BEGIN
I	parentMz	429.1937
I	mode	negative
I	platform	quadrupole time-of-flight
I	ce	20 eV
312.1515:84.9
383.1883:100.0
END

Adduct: [M+HCOO]-
Formula: C21H25FN4O2
Smiles: C1CN(C(C(=O)Nc2ccc(F)cc2)c2ccccc2)CCN1C(=O)NCC
